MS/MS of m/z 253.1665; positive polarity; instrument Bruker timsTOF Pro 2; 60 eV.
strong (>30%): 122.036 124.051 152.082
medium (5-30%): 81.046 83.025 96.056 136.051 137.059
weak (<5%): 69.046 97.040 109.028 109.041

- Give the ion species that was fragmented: [M+H]+
- PRECURSOR_FORMULA: C12H21N4O2+
- What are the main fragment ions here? 152.082 C7H10N3O+; 136.051 C6H6N3O+; 124.051 C5H6N3O+; 122.036 C5H4N3O+; 96.056 C4H6N3+; 83.025 C3H3N2O+; 81.046 C4H5N2+
- Calculated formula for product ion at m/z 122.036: C5H4N3O+
- Write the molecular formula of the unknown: C12H20N4O2
- Assigned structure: CCc1cc(NC(=O)N2CCC(CO)C2)n(C)n1
